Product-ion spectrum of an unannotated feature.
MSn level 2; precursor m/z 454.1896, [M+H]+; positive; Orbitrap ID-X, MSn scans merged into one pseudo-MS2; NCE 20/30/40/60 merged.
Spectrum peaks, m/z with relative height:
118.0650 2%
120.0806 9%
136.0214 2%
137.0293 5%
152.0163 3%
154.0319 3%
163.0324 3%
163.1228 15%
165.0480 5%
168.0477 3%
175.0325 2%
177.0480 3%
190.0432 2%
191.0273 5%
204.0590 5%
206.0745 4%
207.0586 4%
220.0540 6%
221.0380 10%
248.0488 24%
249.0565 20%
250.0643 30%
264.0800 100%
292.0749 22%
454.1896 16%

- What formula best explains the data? C23H27N5O3S
- Structure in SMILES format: CCc1cnc2c(c1SCC(=O)N1CCN(c3ccccc3)CC1)c(=O)n(C)c(=O)n2C
